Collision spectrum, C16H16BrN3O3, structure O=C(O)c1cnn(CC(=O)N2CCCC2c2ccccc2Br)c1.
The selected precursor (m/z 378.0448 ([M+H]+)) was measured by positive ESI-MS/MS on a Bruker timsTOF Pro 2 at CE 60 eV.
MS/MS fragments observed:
strong (>30%): 130.0776 129.0702 128.0622 125.0350 115.0545
medium (5-30%): 168.9649 127.0549 80.0140
weak (<5%): 107.0249 89.0386
